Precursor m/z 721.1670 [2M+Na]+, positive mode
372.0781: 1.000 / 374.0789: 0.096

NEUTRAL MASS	349.0885
FORMULA	C19H15N3O2S
INSTRUMENT	Bruker timsTOF Pro 2
COLLISION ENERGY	60 eV
CCS	261.7
